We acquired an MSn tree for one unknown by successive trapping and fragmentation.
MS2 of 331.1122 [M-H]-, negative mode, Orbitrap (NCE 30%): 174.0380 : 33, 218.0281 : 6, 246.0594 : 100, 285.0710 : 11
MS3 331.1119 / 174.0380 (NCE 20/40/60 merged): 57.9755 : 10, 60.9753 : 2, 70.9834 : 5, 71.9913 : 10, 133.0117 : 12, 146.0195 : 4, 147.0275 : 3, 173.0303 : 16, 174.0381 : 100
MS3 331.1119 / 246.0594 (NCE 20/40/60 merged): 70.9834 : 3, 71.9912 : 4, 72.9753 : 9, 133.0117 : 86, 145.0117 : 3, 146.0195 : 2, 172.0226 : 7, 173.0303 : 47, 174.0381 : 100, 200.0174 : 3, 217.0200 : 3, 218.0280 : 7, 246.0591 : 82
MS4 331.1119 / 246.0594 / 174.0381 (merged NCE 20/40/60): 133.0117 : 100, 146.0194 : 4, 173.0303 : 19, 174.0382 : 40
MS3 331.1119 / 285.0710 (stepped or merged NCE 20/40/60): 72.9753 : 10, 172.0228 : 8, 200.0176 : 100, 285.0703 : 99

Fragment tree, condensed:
C17H19N2O3S-, minus C7H11NO3 gives C10H8NS-
C17H19N2O3S-, minus C4H7NO gives C13H12NO2S-, minus C3H4O2 gives C10H8NS-
C17H19N2O3S-, minus C2H6O gives C15H13N2O2S-
formula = C17H20N2O3S
smiles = CCCNC(=O)Nc1cc(-c2ccccc2)sc1C(=O)OCC
